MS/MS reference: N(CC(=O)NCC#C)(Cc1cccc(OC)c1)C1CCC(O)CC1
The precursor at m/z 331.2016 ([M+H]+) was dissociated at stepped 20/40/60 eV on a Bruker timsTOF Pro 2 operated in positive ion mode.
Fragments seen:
77.040 (rel. 5) (C6H5+)
78.047 (rel. 3) (C6H6+)
91.055 (rel. 21) (C7H7+)
106.042 (rel. 3) (C7H6O+)
121.066 (rel. 100) (C8H9O+)
150.092 (rel. 5) (C9H12NO+)
209.129 (rel. 2) (C11H17N2O2+)
233.129 (rel. 24) (C13H17N2O2+)
248.165 (rel. 7) (C15H22NO2+)
331.202 (rel. 36) (C19H27N2O3+)
